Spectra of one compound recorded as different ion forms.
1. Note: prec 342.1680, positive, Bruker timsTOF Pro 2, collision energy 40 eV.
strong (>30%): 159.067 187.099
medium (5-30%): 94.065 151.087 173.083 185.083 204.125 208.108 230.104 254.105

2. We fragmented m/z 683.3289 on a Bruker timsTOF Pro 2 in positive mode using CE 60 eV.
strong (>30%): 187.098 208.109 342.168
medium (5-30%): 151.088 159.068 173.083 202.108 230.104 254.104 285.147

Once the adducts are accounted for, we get 341.1607 from 342.1680 as [M+H]+, 341.1608 from 683.3289 as [2M+H]+.
1. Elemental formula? C16H19N7O2
2. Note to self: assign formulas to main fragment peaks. from the [2M+H]+ precursor, 342.168 C16H20N7O2+; 208.109 C10H14N3O2+; 187.098 C10H11N4+; 173.083 C9H9N4+; 159.068 C8H7N4+
3. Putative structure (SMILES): Cn1c(N2CCC(Nc3ncnn4cccc34)C2)cc(=O)n(C)c1=O
